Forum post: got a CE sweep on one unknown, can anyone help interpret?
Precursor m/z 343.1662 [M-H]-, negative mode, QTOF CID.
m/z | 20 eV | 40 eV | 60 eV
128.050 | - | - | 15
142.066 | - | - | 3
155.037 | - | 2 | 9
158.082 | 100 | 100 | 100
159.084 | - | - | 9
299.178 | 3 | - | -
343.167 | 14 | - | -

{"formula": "C19H24N2O4", "smiles": "CCn1cc(CC(=O)N(CC(=O)O)C2CCOCC2)c2ccccc21"}
